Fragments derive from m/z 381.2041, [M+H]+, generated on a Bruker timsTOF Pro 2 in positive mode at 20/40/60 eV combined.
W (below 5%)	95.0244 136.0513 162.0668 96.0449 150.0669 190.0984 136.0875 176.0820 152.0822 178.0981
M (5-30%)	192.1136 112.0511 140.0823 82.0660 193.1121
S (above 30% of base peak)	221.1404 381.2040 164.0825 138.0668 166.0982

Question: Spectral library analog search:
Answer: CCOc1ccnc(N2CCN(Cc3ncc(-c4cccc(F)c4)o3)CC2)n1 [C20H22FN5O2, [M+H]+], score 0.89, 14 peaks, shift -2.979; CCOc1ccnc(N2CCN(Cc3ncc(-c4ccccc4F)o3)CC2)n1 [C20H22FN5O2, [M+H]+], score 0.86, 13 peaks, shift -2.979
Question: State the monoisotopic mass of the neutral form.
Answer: 380.1961
Question: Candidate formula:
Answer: C20H24N6O2
Question: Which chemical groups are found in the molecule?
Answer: tertiary amine, benzene ring, piperazine, pyrimidine
Question: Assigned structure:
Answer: CCOc1ccnc(N2CCN(Cc3nc4ccccc4c(=O)n3C)CC2)n1
